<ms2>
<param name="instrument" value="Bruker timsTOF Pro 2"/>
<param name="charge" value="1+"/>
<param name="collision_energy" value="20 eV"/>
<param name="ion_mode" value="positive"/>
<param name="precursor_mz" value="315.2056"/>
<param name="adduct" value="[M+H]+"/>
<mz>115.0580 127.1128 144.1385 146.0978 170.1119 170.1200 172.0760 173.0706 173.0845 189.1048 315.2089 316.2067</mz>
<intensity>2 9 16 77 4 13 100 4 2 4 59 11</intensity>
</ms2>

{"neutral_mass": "314.1994", "precursor_ion": "C19H27N2O2+", "fragments": "172.0760 C11H10NO+; 170.1200 C9H16NO2+; 146.0978 C10H12N+; 144.1385 C8H18NO+; 127.1128 C8H15O+", "formula": "C19H26N2O2", "rdbe": "8", "groups": "amide, benzene ring, indole", "smiles": "Cc1ccc2[nH]c(C(=O)NCCCC3CCCCO3)cc2c1C", "name": "4,5-dimethyl-N-[3-(oxan-2-yl)propyl]-1H-indole-2-carboxamide"}
